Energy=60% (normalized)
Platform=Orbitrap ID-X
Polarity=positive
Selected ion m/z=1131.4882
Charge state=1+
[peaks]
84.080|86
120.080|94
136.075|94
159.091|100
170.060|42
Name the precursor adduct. [M+H]+
Formula: C57H70N12O9S2
Proposed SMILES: CC(C)C1NC(=O)C(CCCCN)NC(=O)C(Cc2c[nH]c3ccccc23)NC(=O)C(Cc2ccc(O)cc2)NC(=O)C(NC(=O)C(N)Cc2ccccc2)CSSCC(C(=O)NC(Cc2c[nH]c3ccccc23)C(N)=O)NC1=O
Structure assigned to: Vapreotide
